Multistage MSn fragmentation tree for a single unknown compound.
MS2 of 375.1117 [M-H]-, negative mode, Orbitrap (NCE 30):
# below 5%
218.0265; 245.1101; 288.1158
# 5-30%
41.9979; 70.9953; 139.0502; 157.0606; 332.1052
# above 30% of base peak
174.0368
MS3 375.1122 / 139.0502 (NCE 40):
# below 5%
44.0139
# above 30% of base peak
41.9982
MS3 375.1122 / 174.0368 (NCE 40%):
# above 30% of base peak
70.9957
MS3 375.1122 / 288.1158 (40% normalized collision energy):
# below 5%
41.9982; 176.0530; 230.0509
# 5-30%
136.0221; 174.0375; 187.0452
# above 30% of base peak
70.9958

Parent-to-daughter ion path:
C17H19N4O4S-, minus C11H12N2O2S gives C6H7N2O2-
C17H19N4O4S-, minus C2HNO3 gives C15H18N3OS-
1. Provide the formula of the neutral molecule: C17H20N4O4S
2. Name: EiM08-03954
3. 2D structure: N(C(=O)c1sc(-c2ccccc2)nc1C)C(CCCNC(N)=O)C(=O)O
